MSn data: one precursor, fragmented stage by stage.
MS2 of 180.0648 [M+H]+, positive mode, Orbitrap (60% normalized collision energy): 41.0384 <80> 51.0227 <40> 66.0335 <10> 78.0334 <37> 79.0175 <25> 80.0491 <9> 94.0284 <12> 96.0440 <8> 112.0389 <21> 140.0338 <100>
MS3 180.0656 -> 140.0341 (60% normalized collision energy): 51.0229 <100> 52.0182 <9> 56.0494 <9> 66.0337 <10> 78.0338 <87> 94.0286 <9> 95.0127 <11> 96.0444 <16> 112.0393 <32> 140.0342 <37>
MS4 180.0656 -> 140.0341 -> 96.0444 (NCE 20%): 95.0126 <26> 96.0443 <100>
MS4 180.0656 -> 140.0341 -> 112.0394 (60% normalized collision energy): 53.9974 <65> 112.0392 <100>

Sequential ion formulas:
C9H10NO3+ -(C3H4)-> C6H6NO3+ -(CO2)-> C5H6NO+
C9H10NO3+ -(C3H4)-> C6H6NO3+ -(CO)-> C5H6NO2+
- From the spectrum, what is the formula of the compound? C9H9NO3
- Enter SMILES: O=C(O)c1ccc(=O)n(C2CC2)c1
